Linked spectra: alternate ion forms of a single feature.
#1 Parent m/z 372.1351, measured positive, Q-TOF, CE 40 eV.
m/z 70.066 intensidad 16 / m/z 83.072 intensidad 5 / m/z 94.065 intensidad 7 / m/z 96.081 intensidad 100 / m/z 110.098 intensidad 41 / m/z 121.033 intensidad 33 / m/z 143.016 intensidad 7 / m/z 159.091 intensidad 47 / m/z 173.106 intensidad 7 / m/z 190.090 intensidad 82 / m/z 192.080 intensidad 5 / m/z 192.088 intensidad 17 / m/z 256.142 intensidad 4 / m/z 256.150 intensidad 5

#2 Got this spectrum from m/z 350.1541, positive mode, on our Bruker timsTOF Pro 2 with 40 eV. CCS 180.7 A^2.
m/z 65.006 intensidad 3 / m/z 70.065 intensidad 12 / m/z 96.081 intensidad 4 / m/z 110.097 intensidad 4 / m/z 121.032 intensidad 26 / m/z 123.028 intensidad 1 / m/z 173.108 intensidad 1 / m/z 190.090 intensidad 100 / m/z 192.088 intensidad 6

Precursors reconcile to 349.1459 from 372.1351 as [M+Na]+; 349.1468 from 350.1541 as [M+H]+.
- Based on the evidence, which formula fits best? C17H23N3O3S
- Base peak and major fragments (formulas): from the [M+Na]+ precursor, 190.090 C8H16NO2S+, 121.033 C4H9O2S+, 110.098 C7H12N+, 96.081 C6H10N+, 70.066 C4H8N+
- Can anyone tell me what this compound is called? N-(1-methanesulfonylpropan-2-yl)-N-{[3-(4-methylphenyl)-1,2,4-oxadiazol-5-yl]methyl}cyclopropanamine
- Any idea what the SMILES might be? c1cc(C)ccc1-c1noc(CN(C(C)CS(C)(=O)=O)C2CC2)n1
